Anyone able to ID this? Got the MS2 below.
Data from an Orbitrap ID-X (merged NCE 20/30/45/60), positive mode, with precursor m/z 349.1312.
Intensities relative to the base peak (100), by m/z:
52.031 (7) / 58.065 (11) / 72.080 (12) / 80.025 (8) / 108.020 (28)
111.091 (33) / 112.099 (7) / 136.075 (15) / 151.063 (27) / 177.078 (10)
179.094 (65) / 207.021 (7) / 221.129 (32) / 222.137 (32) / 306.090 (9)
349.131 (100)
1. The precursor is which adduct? [M+H]+
2. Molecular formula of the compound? C18H21ClN2O3
3. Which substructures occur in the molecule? amide, tertiary amine, benzene ring, piperazine, furan, aryl chloride
4. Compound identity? 1-{5-[(3-chlorophenoxy)methyl]-2-furoyl}-4-ethylpiperazine
5. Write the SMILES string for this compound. CCN1CCN(C(=O)c2ccc(COc3cccc(Cl)c3)o2)CC1
